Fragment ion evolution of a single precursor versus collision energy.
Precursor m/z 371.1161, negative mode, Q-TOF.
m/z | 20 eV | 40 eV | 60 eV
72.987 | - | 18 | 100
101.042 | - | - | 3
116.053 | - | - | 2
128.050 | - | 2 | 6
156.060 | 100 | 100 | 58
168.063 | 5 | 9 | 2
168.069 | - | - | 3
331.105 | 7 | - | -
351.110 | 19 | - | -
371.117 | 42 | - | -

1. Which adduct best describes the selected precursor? [M-H]-
2. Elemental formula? C16H19F3N4OS
3. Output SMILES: CC(C)(C)c1nnc(NC(=O)NC(Cc2ccccc2)C(F)(F)F)s1
